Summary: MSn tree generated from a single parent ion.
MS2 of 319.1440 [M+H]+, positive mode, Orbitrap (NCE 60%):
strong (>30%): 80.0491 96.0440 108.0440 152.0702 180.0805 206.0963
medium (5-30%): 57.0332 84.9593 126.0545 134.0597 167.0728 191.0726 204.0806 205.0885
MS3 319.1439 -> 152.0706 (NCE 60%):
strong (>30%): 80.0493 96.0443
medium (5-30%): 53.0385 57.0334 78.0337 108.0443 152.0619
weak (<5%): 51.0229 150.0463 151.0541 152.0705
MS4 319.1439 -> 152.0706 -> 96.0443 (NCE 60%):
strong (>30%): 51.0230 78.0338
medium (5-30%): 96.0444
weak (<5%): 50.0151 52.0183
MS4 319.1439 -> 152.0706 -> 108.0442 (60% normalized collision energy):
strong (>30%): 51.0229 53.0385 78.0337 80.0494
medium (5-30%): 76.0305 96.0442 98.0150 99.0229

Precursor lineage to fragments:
C20H19N2O2+ -(C12H9N)-> C8H10NO2+ -(C3H4O)-> C5H6NO+
C20H19N2O2+ -(C12H9N)-> C8H10NO2+ -(C2H4O)-> C6H6NO+
{"formula": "C20H18N2O2", "name": "1-(9H-carbazol-9-yl)-3-(pyridin-2-yloxy)propan-2-ol", "smiles": "c1ccc2c3ccccc3n(CC(O)COc3ccccn3)c2c1"}
